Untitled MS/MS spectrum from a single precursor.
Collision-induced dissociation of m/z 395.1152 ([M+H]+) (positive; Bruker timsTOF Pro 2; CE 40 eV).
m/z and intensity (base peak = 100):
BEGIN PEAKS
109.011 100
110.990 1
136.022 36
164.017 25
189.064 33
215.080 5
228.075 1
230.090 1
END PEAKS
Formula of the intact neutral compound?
C18H17F3N4OS
Structural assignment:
FC(F)(F)c1ccnc(N2CCN(Cc3coc(-c4cccs4)n3)CC2)c1
